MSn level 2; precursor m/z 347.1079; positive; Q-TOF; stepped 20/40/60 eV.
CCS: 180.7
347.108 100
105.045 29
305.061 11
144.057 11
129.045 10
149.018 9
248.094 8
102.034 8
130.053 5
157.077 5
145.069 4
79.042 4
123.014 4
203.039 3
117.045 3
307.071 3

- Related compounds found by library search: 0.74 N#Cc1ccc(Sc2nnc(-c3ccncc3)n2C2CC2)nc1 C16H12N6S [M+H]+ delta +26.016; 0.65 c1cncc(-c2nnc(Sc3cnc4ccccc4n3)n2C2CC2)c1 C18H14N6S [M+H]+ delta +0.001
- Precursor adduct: [M+H]+
- So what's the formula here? C18H14N6S
- SMILES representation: c1cc(-c2nnc(Sc3cnc4ccccc4n3)n2C2CC2)ccn1
